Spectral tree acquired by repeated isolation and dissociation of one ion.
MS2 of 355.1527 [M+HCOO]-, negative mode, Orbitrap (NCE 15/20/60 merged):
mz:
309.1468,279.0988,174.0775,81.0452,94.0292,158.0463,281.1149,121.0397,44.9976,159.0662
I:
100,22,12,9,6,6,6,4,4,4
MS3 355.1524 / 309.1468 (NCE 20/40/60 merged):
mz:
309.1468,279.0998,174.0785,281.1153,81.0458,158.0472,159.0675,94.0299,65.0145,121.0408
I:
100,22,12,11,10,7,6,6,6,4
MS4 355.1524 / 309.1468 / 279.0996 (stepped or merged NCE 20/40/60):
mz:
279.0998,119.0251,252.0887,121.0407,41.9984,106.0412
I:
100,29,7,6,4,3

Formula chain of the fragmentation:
C17H19N6O3-, minus CH2O2 gives C16H17N6O-, minus C2H6 gives C14H11N6O-
FORMULA: C16H18N6O
SMILES: CCOc1ccc(CNc2cc(-n3ccnc3C)ncn2)cn1
